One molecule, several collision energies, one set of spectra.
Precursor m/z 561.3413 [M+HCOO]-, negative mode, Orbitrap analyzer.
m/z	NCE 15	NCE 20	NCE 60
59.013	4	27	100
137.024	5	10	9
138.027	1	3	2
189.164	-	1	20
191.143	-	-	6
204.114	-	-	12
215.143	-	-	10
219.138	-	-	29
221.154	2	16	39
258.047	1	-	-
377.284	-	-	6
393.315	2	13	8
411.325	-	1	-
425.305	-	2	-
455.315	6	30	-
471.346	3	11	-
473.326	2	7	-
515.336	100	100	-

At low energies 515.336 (C31H47O6-) dominates the spectrum; 59.013 (C2H3O2-) does so at high energies.
Question: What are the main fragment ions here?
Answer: 515.336 C31H47O6-, 471.346 C30H47O4-, 455.315 C29H43O4-, 393.315 C28H41O-, 221.154 C14H21O2-, 219.138 C14H19O2-, 215.143 C15H19O-, 204.114 C13H16O2-
Question: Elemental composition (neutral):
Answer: C31H48O6
Question: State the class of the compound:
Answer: Steroid esters
Question: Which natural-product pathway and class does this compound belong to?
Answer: Terpenoids; Triterpenoids; Fusidane triterpenoids
Question: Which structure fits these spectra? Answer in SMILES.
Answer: CC(=O)OC1CC2(C)C(CC(O)C3C4(C)CCC(O)C(C)C4CCC32C)C1=C(CCC=C(C)C)C(=O)O
Question: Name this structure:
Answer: fusidic acid
